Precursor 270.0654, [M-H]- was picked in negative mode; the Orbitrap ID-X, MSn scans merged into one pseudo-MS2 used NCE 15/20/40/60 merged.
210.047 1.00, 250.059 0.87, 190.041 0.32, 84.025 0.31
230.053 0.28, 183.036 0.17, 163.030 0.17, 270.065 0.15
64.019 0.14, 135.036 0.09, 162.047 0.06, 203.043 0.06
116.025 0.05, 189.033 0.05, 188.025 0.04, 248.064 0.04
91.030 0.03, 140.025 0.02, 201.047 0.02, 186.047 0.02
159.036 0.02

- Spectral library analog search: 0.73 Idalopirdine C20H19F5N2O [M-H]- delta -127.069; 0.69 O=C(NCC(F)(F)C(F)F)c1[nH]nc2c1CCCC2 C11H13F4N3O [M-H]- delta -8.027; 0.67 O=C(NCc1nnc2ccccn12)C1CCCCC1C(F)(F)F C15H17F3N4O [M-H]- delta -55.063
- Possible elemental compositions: C12H9F4N3 (-2.2 ppm), C7H15FN3O5P (-2.4 ppm), C6H15Cl2N7O (+4.3 ppm), C7H12F3N5OS (+4.5 ppm), C9H19ClNO4P (-5.0 ppm); 14 CHNOPSFCl formulas within 5 ppm
- Which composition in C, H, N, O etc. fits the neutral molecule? C12H9F4N3
- What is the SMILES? Fc1ccc2ncnc(NC3CC3C(F)(F)F)c2c1
